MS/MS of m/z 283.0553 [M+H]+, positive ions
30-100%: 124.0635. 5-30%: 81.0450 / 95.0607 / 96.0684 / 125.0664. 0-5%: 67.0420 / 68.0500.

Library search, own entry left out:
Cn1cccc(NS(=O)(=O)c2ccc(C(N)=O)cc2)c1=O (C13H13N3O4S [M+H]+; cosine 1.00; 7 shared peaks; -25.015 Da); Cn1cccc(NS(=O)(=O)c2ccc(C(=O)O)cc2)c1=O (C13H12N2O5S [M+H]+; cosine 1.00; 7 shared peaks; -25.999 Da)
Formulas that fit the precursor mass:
C20H7FO (-0.2 ppm), C12H11FN2O3S (+2.1 ppm), C8H15F4O2PS (+4.9 ppm), C13H12FO4P (+8.2 ppm); 54 CHNOPSFCl formulas within 10 ppm
Assigned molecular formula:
C12H11FN2O3S
What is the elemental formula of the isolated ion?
C12H12FN2O3S+
What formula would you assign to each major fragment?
124.0635 C6H8N2O+; 96.0684 C5H8N2+; 95.0607 C5H7N2+
Proposed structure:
Cn1cccc(NS(=O)(=O)c2ccc(F)cc2)c1=O
Instrument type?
Bruker timsTOF Pro 2
Which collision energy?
20/40/60 eV combined
Collision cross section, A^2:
155.2
